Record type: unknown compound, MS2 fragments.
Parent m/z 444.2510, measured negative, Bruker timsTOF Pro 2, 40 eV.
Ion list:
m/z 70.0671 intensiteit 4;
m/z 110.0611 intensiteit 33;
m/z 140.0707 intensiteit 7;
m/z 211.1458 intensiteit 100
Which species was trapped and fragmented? [M+HCOO]-
Give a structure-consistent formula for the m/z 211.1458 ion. C11H19N2O2-
What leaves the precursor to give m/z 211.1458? C13H15NO3
Molecular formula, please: C23H33N3O3
Unsaturation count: 9
Q: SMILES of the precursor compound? CC(=O)N1CCN(C(=O)NC(c2ccccc2)C2CCC2)CCC12CCOCC2
